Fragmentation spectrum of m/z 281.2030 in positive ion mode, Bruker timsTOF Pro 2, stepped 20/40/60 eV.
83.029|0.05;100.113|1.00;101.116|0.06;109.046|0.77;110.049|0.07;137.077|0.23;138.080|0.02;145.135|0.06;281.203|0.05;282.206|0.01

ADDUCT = [M+H]+
CANDIDATE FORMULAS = C18H29Cl (-0.2 ppm), C16H25FN2O (+2.3 ppm), C8H24N8O3 (-5.0 ppm), C13H29FN2OS (-9.8 ppm); 11 CHNOPSFCl formulas within 10 ppm
FORMULA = C16H25FN2O
DIAGNOSTIC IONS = 109.046 = fluorobenzyl
SMILES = CCC(NC(=O)C(CC(C)C)NC)c1ccc(F)cc1
NAME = (2S)-N-[(1S)-1-(4-fluorophenyl)propyl]-4-methyl-2-(methylamino)pentanamide
